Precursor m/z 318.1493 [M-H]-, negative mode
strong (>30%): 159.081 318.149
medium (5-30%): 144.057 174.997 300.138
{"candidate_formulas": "C13H25N3O4S (0.0 ppm), C13H22F5NO2 (-1.5 ppm), C21H21NO2 (-2.0 ppm), C8H20F3N7O3 (-4.4 ppm), C15H26ClNO4 (+4.8 ppm); 15 CHNOPSFCl formulas within 5 ppm", "formula": "C21H21NO2", "neutral_losses": "H2O (water) to 300.138", "rdbe": "12", "smiles": "Cc1cc(C)c(-c2c(O)c3cccc4c3n(c2=O)CCC4)c(C)c1", "instrument": "Orbitrap ID-X", "collision_energy": "NCE 20/60/75 merged"}
